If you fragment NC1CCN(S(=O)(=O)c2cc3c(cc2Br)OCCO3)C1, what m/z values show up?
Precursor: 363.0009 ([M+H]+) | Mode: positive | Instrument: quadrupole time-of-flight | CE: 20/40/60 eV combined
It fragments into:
m/z | intensità | assegnazione
212.9553 | 100 | C8H6BrO2+
363.0011 | 95 | C12H16BrN2O4S+
184.9241 | 54 | C6H2BrO2+
149.0393 | 33 | 
276.9169 | 27 | C8H6BrO4S+
156.9293 | 19 | C5H2BrO+
345.9752 | 16 | C12H13BrNO4S+
228.9505 | 13 | 
134.0370 | 4 | C8H6O2+
83.0609 | 2 | C4H7N2+
CCS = 173.2
